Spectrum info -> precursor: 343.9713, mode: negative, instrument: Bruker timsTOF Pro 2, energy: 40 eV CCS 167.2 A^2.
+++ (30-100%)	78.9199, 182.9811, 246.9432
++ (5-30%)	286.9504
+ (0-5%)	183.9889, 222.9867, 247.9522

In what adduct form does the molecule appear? [M-H]-. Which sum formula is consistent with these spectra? C11H12BrN3O3S. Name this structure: 4-bromo-2,5-dimethyl-N-(5-methyl-1,2,4-oxadiazol-3-yl)benzene-1-sulfonamide. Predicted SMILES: Cc1nc(NS(=O)(=O)c2cc(C)c(Br)cc2C)no1.
